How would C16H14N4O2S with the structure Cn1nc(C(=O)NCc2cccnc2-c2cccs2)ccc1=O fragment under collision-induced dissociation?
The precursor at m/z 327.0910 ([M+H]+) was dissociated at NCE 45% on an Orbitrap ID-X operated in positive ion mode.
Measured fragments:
strong (>30%): 174.0372
medium (5-30%): 173.0295 130.0648
weak (<5%): 147.0261 137.0343
